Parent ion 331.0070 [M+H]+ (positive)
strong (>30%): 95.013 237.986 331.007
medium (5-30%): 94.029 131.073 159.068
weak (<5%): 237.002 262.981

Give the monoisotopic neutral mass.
330.0004
What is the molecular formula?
C15H11BrN2O2
Can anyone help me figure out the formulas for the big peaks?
237.002 C10H10BrN2+, 95.013 C5H3O2+, 94.029 C5H4NO+
Inferred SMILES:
Cc1cc(NC(=O)c2ccco2)c2cc(Br)ccc2n1
Instrument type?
Orbitrap ID-X
CE:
merged NCE 20/45/60
